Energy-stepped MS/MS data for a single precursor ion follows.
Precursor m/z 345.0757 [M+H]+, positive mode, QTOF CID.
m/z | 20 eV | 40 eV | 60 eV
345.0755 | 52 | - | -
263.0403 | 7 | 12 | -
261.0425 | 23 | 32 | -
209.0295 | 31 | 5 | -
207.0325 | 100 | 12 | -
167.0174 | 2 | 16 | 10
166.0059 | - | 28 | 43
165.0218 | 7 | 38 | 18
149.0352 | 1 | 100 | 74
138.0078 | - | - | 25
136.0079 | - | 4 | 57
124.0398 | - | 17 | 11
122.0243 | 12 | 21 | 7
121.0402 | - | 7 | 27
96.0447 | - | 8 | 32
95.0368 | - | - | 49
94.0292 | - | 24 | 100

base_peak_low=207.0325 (C10H8ClN2O+); base_peak_high=94.0292 (C5H4NO+)
Major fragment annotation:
261.0425 C13H10ClN2O2+; 207.0325 C10H8ClN2O+; 166.0059 C8H5ClNO+; 165.0218 C8H6ClN2+; 149.0352 C7H5N2O2+; 124.0398 C6H6NO2+; 122.0243 C6H4NO2+; 121.0402 C6H5N2O+
Predicted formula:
C16H13ClN4O3
Best-matching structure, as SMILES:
Cc1nc(C(NC(=O)c2cncc(O)c2)c2ccc(Cl)cc2)no1
